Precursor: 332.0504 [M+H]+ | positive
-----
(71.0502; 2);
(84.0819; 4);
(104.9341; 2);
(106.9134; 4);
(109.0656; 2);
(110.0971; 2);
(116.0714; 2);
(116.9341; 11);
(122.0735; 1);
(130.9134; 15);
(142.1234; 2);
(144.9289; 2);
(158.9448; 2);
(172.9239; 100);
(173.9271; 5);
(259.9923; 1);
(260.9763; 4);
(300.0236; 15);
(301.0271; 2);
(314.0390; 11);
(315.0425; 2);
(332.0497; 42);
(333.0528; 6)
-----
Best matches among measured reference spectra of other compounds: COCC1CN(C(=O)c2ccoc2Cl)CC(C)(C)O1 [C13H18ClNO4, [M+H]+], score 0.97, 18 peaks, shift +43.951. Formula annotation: C13H18BrNO4. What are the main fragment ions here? 314.0390 C13H17BrNO3+; 300.0236 C12H15BrNO3+; 260.9763 C9H10BrO4+; 172.9239 C5H2BrO2+; 116.9341 C3H2Br+. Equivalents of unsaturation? 5. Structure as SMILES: COCC1CN(C(=O)c2ccoc2Br)CC(C)(C)O1. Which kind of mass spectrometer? Bruker timsTOF Pro 2. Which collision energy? stepped 20/40/60 eV. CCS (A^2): 160.2.
